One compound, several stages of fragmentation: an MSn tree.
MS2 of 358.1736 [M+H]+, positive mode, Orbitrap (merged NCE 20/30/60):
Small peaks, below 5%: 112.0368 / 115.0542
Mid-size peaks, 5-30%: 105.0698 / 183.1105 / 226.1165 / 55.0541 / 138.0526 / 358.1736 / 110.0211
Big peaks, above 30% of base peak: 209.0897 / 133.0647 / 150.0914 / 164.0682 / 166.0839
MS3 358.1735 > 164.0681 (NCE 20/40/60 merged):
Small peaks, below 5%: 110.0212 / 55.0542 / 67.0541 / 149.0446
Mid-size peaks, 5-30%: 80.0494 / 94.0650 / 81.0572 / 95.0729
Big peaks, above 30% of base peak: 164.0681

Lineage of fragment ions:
C17H23F3N3O2+ -(C10H14N2O2)-> C7H9F3N+
FORMULA: C17H22F3N3O2
SMILES: O=C(NCC1CCN(CC(F)(F)F)C1)NC1c2ccccc2CC1O
